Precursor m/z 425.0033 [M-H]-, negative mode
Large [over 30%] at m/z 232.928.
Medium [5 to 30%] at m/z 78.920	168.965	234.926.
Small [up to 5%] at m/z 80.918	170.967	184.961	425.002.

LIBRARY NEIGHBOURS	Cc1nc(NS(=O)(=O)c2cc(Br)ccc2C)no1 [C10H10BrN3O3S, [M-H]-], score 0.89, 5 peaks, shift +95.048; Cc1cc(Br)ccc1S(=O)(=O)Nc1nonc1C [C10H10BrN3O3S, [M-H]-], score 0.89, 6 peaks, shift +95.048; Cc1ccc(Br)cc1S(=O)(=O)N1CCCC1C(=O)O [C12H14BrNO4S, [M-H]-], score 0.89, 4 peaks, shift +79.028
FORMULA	C14H15BrN6O3S
PRECURSOR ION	C14H14BrN6O3S-
FRAGMENTS	232.928 C7H6BrO2S-, 168.965 C7H6Br-, 78.920 Br-
SMILES	Cc1nc(Cn2nnc(NS(=O)(=O)c3ccc(Br)c(C)c3)c2C)no1
INSTRUMENT	Bruker timsTOF Pro 2
COLLISION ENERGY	20/40/60 eV combined
CCS	192.2
